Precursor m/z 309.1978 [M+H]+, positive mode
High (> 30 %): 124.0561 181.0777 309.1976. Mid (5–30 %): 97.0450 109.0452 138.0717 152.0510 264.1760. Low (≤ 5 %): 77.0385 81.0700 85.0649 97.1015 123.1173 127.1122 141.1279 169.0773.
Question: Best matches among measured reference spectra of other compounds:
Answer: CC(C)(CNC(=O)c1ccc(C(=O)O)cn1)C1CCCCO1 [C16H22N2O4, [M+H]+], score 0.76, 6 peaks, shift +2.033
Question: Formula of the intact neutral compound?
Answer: C17H25FN2O2
Question: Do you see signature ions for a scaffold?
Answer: 109.0452 = fluorobenzyl
Question: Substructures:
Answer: amide; secondary amine; benzene ring; aryl fluoride
Question: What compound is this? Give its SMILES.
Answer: CC(C)(C)C1OCCC1CNC(C(N)=O)c1ccc(F)cc1
Question: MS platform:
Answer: Bruker timsTOF Pro 2
Question: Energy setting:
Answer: stepped 20/40/60 eV
Question: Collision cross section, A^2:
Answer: 173.0
